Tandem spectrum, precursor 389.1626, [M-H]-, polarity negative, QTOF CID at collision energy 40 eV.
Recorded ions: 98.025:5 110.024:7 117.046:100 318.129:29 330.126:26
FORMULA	C22H22N4O3
FRAGMENTS	330.126 C20H16N3O2-, 117.046 C7H5N2-, 110.024 C5H4NO2-, 98.025 C4H4NO2-
GROUPS	amide; imide; benzene ring; imidazole
SMILES	O=C(CC1CCC(=O)NC1=O)NCc1cccc(Cn2cnc3ccccc32)c1
